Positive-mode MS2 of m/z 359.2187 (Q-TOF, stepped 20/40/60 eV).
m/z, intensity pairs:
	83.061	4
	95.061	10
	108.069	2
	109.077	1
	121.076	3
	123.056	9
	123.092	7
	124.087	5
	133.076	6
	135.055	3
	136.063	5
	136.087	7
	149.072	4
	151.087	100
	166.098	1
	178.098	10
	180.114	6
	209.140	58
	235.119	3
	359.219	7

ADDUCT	[M+H]+
NEUTRAL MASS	358.2117
FORMULA	C18H26N6O2
RDBE	9
SMILES	CNC(=O)C1CN(C(=O)c2c(C)n[nH]c2C(C)C)CC1c1cnn(C)c1
